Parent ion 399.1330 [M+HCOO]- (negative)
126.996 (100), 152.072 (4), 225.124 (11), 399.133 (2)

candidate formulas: C17H23ClN2O4 (+0.5 ppm), C12H20F2N4O6 (-0.8 ppm), C15H25ClF2N2OS (+1.1 ppm), C12H24Cl2N6O2 (+2.9 ppm), C8H19F5N8S (-7.2 ppm); 79 CHNOPSFCl formulas within 10 ppm
formula: C17H23ClN2O4
smiles: CNC(=O)CC1(O)CCCN(C(=O)CCOc2ccc(Cl)cc2)C1
name: 2-{1-[3-(4-chlorophenoxy)propanoyl]-3-hydroxypiperidin-3-yl}-N-methylacetamide
instrument: Bruker timsTOF Pro 2
collision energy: 20 eV
ccs: 191.4
